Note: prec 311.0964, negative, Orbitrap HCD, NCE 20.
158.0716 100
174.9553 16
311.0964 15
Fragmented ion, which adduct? [M-H]-
Which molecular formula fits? C16H16N4OS
Annotated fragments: 158.0716 C9H8N3-
Connectivity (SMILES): Cc1cc(-c2cccnc2)nn1CCNC(=O)c1ccsc1
